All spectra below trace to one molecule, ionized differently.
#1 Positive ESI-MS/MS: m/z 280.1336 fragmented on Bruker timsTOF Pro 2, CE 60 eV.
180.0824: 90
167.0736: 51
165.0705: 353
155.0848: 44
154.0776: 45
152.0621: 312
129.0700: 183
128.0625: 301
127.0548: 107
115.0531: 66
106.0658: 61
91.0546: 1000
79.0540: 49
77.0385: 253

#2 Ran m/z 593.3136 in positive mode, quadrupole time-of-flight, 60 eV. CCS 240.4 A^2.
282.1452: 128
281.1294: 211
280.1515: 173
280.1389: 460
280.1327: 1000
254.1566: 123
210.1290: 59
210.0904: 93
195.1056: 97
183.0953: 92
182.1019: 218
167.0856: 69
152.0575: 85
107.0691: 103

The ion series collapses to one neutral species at 296.1529 from 280.1336 as [M+H-NH3]+; 296.1532 from 593.3136 as [2M+H]+.
Give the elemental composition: C18H20N2O2. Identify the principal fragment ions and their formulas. from the [M+H-NH3]+ precursor, 129.0700 C10H9+, 128.0625 C10H8+, 127.0548 C10H7+, 91.0546 C7H7+, 77.0385 C6H5+. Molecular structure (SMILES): c1(C)ccc(NC(=O)CCCc2ccccc2)cc1C(N)=O.
